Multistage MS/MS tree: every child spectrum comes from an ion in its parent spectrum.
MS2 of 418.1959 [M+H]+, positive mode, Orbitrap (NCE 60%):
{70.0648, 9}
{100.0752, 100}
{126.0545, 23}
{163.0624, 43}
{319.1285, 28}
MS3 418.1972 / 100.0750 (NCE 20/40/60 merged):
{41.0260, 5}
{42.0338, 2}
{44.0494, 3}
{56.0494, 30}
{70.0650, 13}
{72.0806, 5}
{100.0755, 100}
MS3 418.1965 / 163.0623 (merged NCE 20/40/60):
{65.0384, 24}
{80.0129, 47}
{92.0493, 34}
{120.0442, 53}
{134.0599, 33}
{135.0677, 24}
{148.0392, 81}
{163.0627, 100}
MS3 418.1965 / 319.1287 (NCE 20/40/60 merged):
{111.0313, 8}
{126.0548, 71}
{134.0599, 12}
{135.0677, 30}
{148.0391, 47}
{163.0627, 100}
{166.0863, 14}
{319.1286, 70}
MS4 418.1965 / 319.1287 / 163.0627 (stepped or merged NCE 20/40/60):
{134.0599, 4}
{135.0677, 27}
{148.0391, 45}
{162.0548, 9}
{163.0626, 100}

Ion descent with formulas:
C21H28N3O6+, minus C16H18N2O5 gives C5H10NO+
C21H28N3O6+, minus C12H19N2O4 gives C9H9NO2+
C21H28N3O6+, minus C5H9NO gives C16H19N2O5+, minus C7H10NO3 gives C9H9NO2+
{"formula": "C21H27N3O6", "smiles": "COc1ccc(NC(=O)Cn2cc(OC)c(=O)cc2CN2CCOCC2)cc1OC"}
